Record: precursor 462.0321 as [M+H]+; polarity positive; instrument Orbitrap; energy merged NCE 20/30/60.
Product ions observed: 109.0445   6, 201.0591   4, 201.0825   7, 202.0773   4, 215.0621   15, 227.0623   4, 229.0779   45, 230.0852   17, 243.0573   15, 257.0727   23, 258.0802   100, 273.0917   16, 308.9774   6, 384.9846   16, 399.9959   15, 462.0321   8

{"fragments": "399.9959 C14H12FIN3O2+; 384.9846 C14H11FIN2O2+; 258.0802 C14H11FN2O2+; 257.0727 C14H10FN2O2+; 230.0852 C13H11FN2O+; 229.0779 C13H10FN2O+; 201.0825 C12H10FN2+; 109.0445 C7H6F+", "diagnostic_ions": "109.0445 = fluorobenzyl", "formula": "C16H17FIN3O4", "class": "Pyridinecarboxylic acids and derivatives", "smiles": "Cc1cc(C(=O)NOCCO)c(Nc2ccc(I)cc2F)n(C)c1=O"}
